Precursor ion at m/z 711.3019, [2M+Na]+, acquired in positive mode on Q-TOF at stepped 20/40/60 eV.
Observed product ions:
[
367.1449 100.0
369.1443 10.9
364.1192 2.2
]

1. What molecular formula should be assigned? C19H24N2O2S
2. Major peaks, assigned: 367.1449 C19H24N2NaO2S+
